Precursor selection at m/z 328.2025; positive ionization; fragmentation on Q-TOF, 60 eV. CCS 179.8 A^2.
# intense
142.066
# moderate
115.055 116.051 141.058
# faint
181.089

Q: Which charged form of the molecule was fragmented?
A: [M+H]+
Q: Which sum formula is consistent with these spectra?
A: C19H25N3O2
Q: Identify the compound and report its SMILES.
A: CC(C)C(NCc1cccc2cccnc12)C(=O)N1CCOCC1
